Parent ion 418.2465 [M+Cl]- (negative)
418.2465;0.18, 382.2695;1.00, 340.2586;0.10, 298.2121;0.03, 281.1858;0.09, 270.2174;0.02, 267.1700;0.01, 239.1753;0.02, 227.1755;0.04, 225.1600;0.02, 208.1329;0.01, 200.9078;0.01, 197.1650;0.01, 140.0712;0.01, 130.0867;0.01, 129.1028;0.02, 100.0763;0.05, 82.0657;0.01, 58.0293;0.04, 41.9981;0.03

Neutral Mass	383.2784
Formula	C20H37N3O4
Fragments	382.2695 C20H36N3O4-, 340.2586 C18H34N3O3-, 281.1858 C15H25N2O3-, 227.1755 C12H23N2O2-, 100.0763 C5H10NO-
Class	Organic acids and derivatives > Carboxylic acids and derivatives > Amino acids, peptides, and analogues
Smiles	CCCCC(C=O)NC(=O)C(CC(C)C)NC(=O)C(CC(C)C)NC(C)=O
Name	Calpain inhibitor I
Instrument	Orbitrap ID-X
Collision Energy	NCE 20/30/60 merged
